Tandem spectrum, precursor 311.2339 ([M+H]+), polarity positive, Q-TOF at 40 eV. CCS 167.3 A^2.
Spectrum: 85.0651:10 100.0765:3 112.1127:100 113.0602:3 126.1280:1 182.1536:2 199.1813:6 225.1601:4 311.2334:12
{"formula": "C17H30N2O3", "smiles": "O=C(C1CCCOC1)N1CCC(CCN2CCOCC2)CC1"}
